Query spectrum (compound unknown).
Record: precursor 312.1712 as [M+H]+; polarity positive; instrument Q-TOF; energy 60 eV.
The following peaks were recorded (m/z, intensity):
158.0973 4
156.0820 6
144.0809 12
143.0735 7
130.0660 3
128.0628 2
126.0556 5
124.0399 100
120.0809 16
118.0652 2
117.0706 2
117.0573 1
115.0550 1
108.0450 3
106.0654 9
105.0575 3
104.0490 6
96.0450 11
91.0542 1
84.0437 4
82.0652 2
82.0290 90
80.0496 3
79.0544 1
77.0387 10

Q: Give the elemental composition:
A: C18H21N3O2
Q: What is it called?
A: 2,5-dimethyl-4-{5-phenyl-octahydropyrrolo[3,4-c]pyrrole-2-carbonyl}-1,3-oxazole
Q: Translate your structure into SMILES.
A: Cc1nc(C(=O)N2CC3CN(c4ccccc4)CC3C2)c(C)o1
